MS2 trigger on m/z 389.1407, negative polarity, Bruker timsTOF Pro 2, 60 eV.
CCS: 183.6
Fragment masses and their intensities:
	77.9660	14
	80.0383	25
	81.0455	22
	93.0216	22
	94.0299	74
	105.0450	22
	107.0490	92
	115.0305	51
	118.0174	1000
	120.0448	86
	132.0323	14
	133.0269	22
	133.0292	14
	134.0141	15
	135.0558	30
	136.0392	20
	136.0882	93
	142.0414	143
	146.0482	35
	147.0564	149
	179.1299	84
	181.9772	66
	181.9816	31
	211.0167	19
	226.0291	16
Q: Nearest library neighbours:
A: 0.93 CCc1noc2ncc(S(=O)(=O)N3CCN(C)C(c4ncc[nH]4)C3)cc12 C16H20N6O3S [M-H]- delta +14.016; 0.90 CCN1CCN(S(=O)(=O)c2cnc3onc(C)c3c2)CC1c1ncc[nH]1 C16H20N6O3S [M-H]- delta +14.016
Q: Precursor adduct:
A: [M-H]-
Q: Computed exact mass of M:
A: 390.1474
Q: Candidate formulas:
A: C17H20ClFN8 (-1.0 ppm), C17H22N6O3S (+1.5 ppm), C11H23N10O2PS (+4.1 ppm), C14H32ClN2O4PS (-7.5 ppm), C14H23ClF4N4O2 (+8.7 ppm); 131 CHNOPSFCl formulas within 10 ppm
Q: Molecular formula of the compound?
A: C17H22N6O3S
Q: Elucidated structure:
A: CCc1noc2ncc(S(=O)(=O)N3CCN(CC)C(c4ncc[nH]4)C3)cc12
